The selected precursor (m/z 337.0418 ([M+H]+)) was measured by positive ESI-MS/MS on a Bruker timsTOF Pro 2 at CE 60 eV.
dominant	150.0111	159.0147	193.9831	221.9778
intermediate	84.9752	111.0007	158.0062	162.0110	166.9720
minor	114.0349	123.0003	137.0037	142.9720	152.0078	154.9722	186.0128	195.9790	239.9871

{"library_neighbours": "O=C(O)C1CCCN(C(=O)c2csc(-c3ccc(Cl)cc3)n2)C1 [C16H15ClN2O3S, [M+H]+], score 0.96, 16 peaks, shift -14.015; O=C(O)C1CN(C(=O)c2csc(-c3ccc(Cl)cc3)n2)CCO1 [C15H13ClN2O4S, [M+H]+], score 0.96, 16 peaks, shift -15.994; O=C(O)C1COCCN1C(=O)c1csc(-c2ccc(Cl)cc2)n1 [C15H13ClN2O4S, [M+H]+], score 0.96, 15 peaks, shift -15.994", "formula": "C15H13ClN2O3S", "precursor_ion": "C15H14ClN2O3S+", "smiles": "O=C(NC1(C(=O)O)CCC1)c1csc(-c2ccc(Cl)cc2)n1"}
